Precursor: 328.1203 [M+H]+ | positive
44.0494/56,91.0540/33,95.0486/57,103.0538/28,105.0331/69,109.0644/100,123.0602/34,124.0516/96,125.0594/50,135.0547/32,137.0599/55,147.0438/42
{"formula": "C15H21NO5S", "fragments": "124.0516 C7H8O2+, 109.0644 C7H9O+, 105.0331 C7H5O+", "smiles": "COc1ccc(OCC(=O)N(C)C2(C)CCS(=O)(=O)C2)cc1", "instrument": "Orbitrap ID-X", "collision_energy": "60% (normalized)"}
